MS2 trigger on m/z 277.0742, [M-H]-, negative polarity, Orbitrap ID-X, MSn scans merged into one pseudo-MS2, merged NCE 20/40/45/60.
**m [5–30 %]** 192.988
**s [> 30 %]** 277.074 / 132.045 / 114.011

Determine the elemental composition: C14H15ClN2O2. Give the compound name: 4-chloro-N-[4-(2-hydroxyethyl)phenyl]-1-methyl-1H-pyrrole-2-carboxamide. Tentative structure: c1c(Cl)cc(C(=O)Nc2ccc(CCO)cc2)n1C.
